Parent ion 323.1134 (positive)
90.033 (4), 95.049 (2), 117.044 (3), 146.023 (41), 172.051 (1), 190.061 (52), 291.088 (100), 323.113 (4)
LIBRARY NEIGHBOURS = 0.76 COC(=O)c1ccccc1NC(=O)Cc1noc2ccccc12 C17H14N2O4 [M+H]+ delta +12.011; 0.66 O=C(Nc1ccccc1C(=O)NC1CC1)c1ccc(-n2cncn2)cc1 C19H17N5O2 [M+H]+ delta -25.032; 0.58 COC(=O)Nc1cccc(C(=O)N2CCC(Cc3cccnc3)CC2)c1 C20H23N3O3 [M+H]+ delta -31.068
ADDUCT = [M+H]+
FORMULA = C17H14N4O3
FRAGMENTS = 291.088 C16H11N4O2+, 146.023 C8H4NO2+, 90.033 C6H4N+
SMILES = c1nc(C(=O)Nc2ccccc2C(=O)OC)nn1-c1ccccc1
INSTRUMENT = Orbitrap ID-X
COLLISION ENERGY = merged NCE 15/20/60
